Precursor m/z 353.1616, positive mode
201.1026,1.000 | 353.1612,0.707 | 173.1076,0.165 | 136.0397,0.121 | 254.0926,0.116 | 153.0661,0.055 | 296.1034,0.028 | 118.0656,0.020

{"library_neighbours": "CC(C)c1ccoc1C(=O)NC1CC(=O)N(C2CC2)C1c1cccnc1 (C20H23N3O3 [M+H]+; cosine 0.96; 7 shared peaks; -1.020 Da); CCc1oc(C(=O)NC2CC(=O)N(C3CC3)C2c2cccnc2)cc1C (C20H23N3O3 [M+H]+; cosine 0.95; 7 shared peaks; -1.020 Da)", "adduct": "[M+H]+", "formula": "C19H20N4O3", "groups": "amide; lactam; pyridine", "smiles": "Cn1cc(C(=O)NC2CC(=O)N(C3CC3)C2c2cccnc2)ccc1=O", "instrument": "Bruker timsTOF Pro 2", "collision_energy": "20 eV", "ccs": "196.6"}
